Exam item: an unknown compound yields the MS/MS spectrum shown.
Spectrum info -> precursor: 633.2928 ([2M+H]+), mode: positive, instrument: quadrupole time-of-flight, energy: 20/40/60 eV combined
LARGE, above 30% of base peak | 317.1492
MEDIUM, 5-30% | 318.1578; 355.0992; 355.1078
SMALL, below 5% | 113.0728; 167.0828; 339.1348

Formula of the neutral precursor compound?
C17H20N2O4
Structure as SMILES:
Cc1ccc(C)c(OCC(=O)N(C2CC2)C2CC(=O)NC2=O)c1
What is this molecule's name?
N-cyclopropyl-2-(2,5-dimethylphenoxy)-N-(2,5-dioxopyrrolidin-3-yl)acetamide
